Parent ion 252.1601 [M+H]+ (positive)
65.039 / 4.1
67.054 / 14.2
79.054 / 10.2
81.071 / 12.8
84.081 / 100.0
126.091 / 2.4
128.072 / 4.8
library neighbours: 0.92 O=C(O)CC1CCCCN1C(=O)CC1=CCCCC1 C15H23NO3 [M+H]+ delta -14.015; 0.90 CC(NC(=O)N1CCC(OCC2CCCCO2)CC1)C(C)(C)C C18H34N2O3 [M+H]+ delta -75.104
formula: C14H21NO3
fragments: 84.081 C5H10N+, 81.071 C6H9+, 67.054 C5H7+
smiles: O=C(O)CC1CCCCN1C(=O)CC1C=CCC1
name: 2-{1-[2-(cyclopent-2-en-1-yl)acetyl]piperidin-2-yl}acetic acid
instrument: Bruker timsTOF Pro 2
collision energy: 60 eV
ccs: 154.4
